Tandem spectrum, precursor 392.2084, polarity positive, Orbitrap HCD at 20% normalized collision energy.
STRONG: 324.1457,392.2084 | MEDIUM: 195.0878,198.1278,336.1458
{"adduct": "[M+H]+", "formula": "C22H25N5O2", "class": "Organoheterocyclic compounds > Indoles and derivatives > Pyrroloindoles", "smiles": "C=CC(C)(C)C12CC3C(=O)NC(Cc4cnc[nH]4)C(=O)N3C1Nc1ccccc12", "name": "3,12-Dihydroroquefortine", "reported_from": "Penicillium roqueforti, Penicillium hirsutum"}
